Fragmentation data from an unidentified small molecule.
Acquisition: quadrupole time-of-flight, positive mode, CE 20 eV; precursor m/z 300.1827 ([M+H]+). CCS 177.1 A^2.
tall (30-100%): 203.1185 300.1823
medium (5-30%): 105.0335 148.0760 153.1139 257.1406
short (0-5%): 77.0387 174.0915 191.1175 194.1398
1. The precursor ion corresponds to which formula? C16H22N5O+
2. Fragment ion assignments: 203.1185 C12H15N2O+; 148.0760 C9H10NO+; 105.0335 C7H5O+
3. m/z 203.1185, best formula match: C12H15N2O+
4. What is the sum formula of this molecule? C16H21N5O
5. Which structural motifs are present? amide, tertiary amine, benzene ring, piperazine
6. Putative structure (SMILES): CCc1nc(CN2CCN(C(=O)c3ccccc3)CC2)n[nH]1
